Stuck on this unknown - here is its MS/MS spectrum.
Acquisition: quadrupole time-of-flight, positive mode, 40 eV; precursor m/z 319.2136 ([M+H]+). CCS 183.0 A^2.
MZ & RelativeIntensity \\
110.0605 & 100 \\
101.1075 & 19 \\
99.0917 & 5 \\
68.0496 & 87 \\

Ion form [M+H]+; neutral M computed as 319.2136 - 1.0073 = 318.2063.
Taking C17H26N4O2 from the 13 candidates at 10 ppm (+2.3 ppm error, RDBE 7).
Fragment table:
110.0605 C6H8NO+, loss of C11H19N3O
101.1075 C5H13N2+, loss of C12H14N2O2
99.0917 C5H11N2+, loss of C12H16N2O2
68.0496 C4H6N+, loss of C13H21N3O2
Matched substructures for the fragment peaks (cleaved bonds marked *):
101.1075 *N1CCN(*)C(C)C1
99.0917 *N1CCN(*)C(C)C1
The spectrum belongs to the C17H26N4O2 compound CC1CN(Cc2c(C)noc2C)CCN1Cc1c(C)noc1C.
